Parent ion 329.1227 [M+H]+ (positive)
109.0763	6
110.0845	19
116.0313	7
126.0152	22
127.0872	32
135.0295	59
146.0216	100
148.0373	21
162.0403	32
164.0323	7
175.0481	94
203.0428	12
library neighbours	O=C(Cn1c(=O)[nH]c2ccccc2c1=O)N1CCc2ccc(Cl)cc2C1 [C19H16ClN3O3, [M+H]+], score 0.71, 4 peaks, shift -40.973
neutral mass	328.1147
formula	C14H15F3N4O2
precursor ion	C14H16F3N4O2+
fragments	175.0481 C7H6F3N2+; 146.0216 C6H3F3N+; 127.0872 C6H11N2O+
smiles	Cc1nn(C)c(C)c1OCC(=O)Nc1cc(C(F)(F)F)ccn1
instrument	Bruker timsTOF Pro 2
collision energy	60 eV
ccs	177.2
